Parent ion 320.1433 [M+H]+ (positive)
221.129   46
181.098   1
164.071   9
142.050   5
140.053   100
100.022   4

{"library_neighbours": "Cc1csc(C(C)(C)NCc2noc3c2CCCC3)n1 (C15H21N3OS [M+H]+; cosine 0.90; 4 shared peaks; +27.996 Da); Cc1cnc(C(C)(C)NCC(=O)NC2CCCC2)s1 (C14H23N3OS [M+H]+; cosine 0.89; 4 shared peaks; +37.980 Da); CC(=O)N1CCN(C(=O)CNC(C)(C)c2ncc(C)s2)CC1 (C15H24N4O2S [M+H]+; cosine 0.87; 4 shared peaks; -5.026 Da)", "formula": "C16H21N3O2S", "fragments": "221.129 C12H17N2O2+; 164.071 C9H10NO2+; 140.053 C7H10NS+; 100.022 C4H6NS+", "groups": "amide; secondary amine; benzene ring; thiazole", "smiles": "Cc1csc(C(C)(C)NCc2cccc(OCC(N)=O)c2)n1", "instrument": "Bruker timsTOF Pro 2", "collision_energy": "20 eV", "ccs": "166.8"}
